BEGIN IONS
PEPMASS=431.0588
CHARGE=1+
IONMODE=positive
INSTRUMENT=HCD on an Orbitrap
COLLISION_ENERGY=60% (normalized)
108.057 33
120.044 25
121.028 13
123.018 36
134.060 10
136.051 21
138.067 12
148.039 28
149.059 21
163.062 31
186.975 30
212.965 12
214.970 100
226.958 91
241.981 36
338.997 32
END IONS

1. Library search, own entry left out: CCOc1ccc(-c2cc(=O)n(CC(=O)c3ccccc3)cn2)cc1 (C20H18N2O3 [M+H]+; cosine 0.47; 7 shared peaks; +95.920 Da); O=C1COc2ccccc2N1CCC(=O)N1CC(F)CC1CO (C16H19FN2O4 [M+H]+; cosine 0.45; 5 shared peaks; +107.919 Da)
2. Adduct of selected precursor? [M+H]+
3. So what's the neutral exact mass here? 430.0528
4. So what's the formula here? C20H19BrN2O4
5. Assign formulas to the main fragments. 241.981 C9H9BrNO2+, 226.958 C8H6BrNO2+, 214.970 C8H8BrO2+
6. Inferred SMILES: COc1cc(OC)c(C=NN2C(=O)C3C(C2=O)C2C=CC3C23CC3)cc1Br
